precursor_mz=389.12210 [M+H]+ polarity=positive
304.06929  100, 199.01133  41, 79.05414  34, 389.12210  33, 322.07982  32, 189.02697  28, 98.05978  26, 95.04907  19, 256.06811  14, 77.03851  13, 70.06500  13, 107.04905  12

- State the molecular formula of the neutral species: C19H15F3N4O2
- Looking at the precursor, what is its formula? C19H16F3N4O2+
- Substructure-indicative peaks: 77.03851 = phenyl; 70.06500 = pyrrolinium (proline/pyrrolidine immonium)
- Suggested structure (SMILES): FC(F)(F)c1ncc(C(=O)Nc2cccc(CN3CCCC3=O)c2)cc1C#N
- Instrument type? Orbitrap ID-X, MSn scans merged into one pseudo-MS2
- CE: NCE 20/30/40/60 merged
